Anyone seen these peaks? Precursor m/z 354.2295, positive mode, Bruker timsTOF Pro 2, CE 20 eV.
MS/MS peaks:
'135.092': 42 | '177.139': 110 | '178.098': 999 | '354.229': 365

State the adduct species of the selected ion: [M+H]+
Enter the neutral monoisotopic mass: 353.2216
Give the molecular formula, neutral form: C20H27N5O
Interpreted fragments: 178.098 C9H12N3O+, 177.139 C11H17N2+, 135.092 C8H11N2+
Q: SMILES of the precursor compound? CN(C)c1cccc(CNC(=O)N2CCC(Cc3cccnc3)CC2)n1
